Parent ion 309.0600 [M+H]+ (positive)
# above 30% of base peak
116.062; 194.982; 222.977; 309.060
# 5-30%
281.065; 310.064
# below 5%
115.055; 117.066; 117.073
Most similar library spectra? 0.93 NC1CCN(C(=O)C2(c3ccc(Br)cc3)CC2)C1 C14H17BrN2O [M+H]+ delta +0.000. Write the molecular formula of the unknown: C14H17BrN2O. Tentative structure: NC1CCN(C(=O)C2(c3cccc(Br)c3)CC2)C1. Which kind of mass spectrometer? Bruker timsTOF Pro 2. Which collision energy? 20 eV. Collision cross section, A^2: 161.1.
